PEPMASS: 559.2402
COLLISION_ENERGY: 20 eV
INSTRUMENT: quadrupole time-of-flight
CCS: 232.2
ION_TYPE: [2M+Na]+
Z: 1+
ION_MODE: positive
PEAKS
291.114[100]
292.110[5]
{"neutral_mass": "268.1245", "formula": "C13H20N2O2S"}
